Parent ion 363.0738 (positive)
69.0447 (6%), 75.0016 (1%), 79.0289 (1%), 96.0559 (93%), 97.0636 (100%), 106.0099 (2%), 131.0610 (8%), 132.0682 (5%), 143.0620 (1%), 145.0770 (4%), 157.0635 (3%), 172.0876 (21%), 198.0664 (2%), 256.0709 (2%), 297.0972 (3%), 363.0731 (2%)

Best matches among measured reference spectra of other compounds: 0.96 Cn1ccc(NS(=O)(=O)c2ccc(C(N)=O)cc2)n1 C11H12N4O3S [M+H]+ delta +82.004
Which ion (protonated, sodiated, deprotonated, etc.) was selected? [M+H]+
Exact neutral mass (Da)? 362.0660
Give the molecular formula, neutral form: C13H13F3N4O3S
Top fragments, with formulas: 96.0559 C4H6N3+, 69.0447 C3H5N2+
What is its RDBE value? 8
Candidate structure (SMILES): Cn1ccc(NS(=O)(=O)c2ccc(C(=O)NCC(F)(F)F)cc2)n1
Instrument: Bruker timsTOF Pro 2
Which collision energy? 40 eV
Collision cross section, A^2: 186.8
